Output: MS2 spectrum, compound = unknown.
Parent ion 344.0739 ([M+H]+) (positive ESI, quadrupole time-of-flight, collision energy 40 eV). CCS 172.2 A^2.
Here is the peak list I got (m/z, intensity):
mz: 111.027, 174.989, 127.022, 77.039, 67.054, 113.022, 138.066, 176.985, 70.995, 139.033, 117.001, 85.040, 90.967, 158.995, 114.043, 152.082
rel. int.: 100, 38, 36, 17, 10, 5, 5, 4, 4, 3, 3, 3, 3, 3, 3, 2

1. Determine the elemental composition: C13H17N3O4S2
2. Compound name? 4-[(2,5-dimethylthiophen-3-yl)sulfonyl]-2-(5-methyl-1,3,4-oxadiazol-2-yl)morpholine
3. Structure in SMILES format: Cc1nnc(C2CN(S(=O)(=O)c3cc(C)sc3C)CCO2)o1
